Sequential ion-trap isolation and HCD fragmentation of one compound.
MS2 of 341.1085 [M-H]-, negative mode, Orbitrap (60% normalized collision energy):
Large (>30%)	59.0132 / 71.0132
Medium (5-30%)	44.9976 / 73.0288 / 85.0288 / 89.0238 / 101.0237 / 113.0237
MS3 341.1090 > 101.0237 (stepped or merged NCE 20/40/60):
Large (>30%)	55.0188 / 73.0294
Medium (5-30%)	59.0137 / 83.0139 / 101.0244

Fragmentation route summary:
C12H21O11- -(C8H16O8)-> C4H5O3-
Proposed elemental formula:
C12H22O11
Compound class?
Organooxygen compounds
Compound:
melibiose
Annotated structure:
OCC1OC(OCC2OC(O)C(O)C(O)C2O)C(O)C(O)C1O
